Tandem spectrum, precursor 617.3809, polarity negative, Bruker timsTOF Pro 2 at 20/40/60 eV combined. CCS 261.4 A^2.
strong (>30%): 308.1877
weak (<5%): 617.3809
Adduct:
[2M-H]-
Give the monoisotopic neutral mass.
309.1940
Molecular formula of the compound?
C17H27NO4
Give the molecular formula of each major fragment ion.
308.1877 C17H26NO4-
